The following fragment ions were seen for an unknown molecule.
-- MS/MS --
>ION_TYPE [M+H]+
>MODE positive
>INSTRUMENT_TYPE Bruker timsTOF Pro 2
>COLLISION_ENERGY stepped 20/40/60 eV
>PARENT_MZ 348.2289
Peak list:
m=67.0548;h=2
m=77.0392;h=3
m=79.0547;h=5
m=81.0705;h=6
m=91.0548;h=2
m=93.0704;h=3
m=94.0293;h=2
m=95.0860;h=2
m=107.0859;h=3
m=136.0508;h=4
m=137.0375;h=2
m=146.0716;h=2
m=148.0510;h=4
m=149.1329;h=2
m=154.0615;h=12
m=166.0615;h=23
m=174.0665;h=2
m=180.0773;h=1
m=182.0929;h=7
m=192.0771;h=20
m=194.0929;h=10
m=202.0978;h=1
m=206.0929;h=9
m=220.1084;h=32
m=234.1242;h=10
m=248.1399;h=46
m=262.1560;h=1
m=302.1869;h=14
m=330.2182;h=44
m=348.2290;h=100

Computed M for [M+H]+: 348.2289 - 1.0073 = 347.2216
Q: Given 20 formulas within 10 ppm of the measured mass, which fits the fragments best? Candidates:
C12H29N9OS +0.1 ppm, 63%
C19H29N3O3 +2.1 ppm, 99%
C9H27F2N9O3 +3.3 ppm, 58%
C14H30ClN7O +4.6 ppm, 92%
C12H26FN9O2 +6.5 ppm, 56%
Best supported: C19H29N3O3, mass error +2.1 ppm, RDBE 7.
Product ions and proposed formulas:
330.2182 C19H28N3O2+, loss of water (H2O)
302.1869 C17H24N3O2+, loss of ethanol (C2H6O)
248.1399 C13H18N3O2+, loss of C6H12O
234.1242 C12H16N3O2+, loss of C7H14O
220.1084 C11H14N3O2+, loss of C8H16O
192.0771 C9H10N3O2+, loss of C10H20O
166.0615 C7H8N3O2+, loss of C12H22O
Name: ethyl 2-[2-(2-hydroxycyclohexyl)piperidin-1-yl]-4-methylpyrimidine-5-carboxylate; Formula: C19H29N3O3; SMILES: c1(C(=O)OCC)cnc(N2CCCCC2C2CCCCC2O)nc1C
